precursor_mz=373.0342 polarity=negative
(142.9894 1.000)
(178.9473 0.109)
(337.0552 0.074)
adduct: [M+Cl]-
candidate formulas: C13H14ClF3N2O3 (+0.9 ppm), C13H11FN4O6 (-4.3 ppm), C17H6N8O (-4.9 ppm); 55 CHNOPSFCl formulas within 5 ppm
formula: C13H14ClF3N2O3
rdbe: 6
groups: urea; benzene ring; trifluoromethyl; aryl chloride
smiles: CCC(C)NC(=O)NC1(C(F)(F)F)Oc2ccc(Cl)cc2O1
instrument: Orbitrap ID-X
collision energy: 20% (normalized)
